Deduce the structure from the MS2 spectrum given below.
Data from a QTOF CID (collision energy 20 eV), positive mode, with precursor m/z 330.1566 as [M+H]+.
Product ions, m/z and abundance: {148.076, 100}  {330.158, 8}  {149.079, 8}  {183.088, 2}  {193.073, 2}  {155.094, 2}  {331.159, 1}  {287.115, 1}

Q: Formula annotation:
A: C16H19N5O3
Q: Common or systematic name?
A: N-{1-[(methylcarbamoyl)methyl]-1H-pyrazol-4-yl}-2,3,4,5-tetrahydro-1,4-benzoxazepine-5-carboxamide
Q: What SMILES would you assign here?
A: c1cccc2c1OCCNC2C(=O)Nc1cnn(CC(=O)NC)c1
